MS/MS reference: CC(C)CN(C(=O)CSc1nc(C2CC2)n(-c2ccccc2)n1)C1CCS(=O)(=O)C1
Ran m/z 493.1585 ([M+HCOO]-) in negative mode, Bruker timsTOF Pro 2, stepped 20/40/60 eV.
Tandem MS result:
109.0112 | 0.023
117.0458 | 0.109
117.0535 | 0.021
200.0828 | 0.454
216.0609 | 0.628
255.1590 | 0.021
329.1450 | 1.000
447.1537 | 0.026
Ion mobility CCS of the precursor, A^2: 213.1
